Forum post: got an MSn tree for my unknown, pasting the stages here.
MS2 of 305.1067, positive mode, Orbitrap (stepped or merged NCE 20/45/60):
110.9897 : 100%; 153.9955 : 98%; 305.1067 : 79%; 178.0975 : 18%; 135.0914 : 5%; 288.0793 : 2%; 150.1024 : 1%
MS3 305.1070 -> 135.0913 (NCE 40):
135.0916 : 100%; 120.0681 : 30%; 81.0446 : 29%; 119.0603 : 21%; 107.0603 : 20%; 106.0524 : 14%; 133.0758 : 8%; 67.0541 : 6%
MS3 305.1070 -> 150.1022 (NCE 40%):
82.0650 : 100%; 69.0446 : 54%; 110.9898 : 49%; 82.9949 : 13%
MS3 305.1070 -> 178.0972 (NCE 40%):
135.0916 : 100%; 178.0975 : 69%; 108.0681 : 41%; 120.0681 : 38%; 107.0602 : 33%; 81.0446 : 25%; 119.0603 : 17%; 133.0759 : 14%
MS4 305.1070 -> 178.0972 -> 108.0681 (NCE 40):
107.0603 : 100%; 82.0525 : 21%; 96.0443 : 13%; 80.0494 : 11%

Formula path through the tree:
C14H17N4O2S+ -(C6H6N2O2S)-> C8H11N2+
C14H17N4O2S+ -(C6H5NO2S)-> C8H12N3+
C14H17N4O2S+ -(C5H5NOS)-> C9H12N3O+ -(C3H4NO)-> C6H8N2+
Which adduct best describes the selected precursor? [M+H]+. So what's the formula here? C14H16N4O2S. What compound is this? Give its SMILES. NC(=O)c1ccc(C(=O)N2CCC(c3ncc[nH]3)CC2)s1.
